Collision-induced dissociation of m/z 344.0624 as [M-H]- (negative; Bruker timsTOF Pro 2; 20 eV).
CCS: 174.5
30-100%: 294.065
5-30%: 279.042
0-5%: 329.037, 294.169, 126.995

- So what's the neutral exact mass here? 345.0692
- Which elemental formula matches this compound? C14H14ClF2N3O3
- Label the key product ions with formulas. 294.065 C13H13ClN3O3-, 279.042 C12H10ClN3O3-
- SMILES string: COc1c(NC(=O)c2cc(Cl)ccc2OC(F)F)c(C)nn1C
